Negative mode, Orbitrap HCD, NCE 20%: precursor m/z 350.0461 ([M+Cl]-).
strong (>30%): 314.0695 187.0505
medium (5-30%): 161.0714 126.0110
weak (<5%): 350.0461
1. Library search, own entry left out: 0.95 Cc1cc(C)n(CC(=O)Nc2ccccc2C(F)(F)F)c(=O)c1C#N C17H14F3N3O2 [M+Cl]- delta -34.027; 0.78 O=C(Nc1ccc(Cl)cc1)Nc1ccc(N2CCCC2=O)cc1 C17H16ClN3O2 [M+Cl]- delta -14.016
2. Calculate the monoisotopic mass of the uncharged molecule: 315.0775
3. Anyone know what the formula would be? C16H14ClN3O2
4. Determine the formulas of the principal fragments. 314.0695 C16H13ClN3O2-, 187.0505 C10H7N2O2-, 161.0714 C9H9N2O-, 126.0110 C6H5ClN-
5. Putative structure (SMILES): CN1C(=O)Cc2cc(NC(=O)Nc3cccc(Cl)c3)ccc21
